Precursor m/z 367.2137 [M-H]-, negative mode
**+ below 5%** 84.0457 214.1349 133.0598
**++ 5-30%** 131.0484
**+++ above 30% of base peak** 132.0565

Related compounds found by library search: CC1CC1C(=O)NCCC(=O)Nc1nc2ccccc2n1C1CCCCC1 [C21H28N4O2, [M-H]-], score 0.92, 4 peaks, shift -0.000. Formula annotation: C21H28N4O2. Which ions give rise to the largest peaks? 132.0565 C7H6N3-, 84.0457 C4H6NO-. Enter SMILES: O=C(CCCNC(=O)C1CC1)Nc1nc2ccccc2n1C1CCCCC1. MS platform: Bruker timsTOF Pro 2. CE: 60 eV. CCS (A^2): 202.2.
